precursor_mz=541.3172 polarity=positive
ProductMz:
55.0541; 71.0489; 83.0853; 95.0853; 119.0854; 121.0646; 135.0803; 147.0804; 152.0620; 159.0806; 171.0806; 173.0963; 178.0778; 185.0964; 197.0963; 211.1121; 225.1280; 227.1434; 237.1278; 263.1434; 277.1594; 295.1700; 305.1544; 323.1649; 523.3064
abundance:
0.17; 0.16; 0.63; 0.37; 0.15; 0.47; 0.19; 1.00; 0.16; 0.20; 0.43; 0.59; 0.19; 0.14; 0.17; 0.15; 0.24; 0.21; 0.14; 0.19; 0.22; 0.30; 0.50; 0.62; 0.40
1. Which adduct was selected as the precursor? [M+H]+
2. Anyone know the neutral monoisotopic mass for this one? 540.3087
3. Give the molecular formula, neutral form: C32H44O7
4. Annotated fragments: 323.1649 C21H23O3+, 305.1544 C21H21O2+, 173.0963 C12H13O+, 147.0804 C10H11O+, 83.0853 C6H11+
5. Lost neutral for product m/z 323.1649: C11H22O4
6. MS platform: Orbitrap ID-X, MSn scans merged into one pseudo-MS2
7. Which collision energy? stepped or merged NCE 15/20/40/60
